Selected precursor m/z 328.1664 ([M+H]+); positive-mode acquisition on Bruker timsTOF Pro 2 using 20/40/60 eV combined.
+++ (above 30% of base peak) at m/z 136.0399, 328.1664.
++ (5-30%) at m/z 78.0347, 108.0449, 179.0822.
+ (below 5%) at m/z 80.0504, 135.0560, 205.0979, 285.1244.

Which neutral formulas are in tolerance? C12H27Cl2N5O (-0.4 ppm), C15H22FN3O4 (-1.0 ppm), C18H21N3O3 (+2.5 ppm), C14H27ClFNO4 (-6.5 ppm), C13H30ClN3S2 (+6.6 ppm); 36 CHNOPSFCl formulas within 10 ppm. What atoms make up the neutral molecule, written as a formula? C18H21N3O3. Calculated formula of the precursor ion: C18H22N3O3+. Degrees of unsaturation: 10. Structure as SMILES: COc1ccccc1N1CCN(C(=O)c2cccn(C)c2=O)CC1.
